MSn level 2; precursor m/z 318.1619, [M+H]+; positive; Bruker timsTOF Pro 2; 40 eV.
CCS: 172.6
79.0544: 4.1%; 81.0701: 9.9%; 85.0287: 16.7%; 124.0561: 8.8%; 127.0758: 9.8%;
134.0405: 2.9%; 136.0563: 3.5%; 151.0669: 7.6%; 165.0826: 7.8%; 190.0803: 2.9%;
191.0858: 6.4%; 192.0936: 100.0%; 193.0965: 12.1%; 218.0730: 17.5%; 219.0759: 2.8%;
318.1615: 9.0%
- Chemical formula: C17H20FN3O2
- Label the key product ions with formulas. 218.0730 C11H9FN3O+; 192.0936 C10H11FN3+; 85.0287 C4H5O2+
- Any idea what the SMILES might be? O=C(CCC1CCCO1)Nc1c(-c2ccc(F)cc2)ncn1C
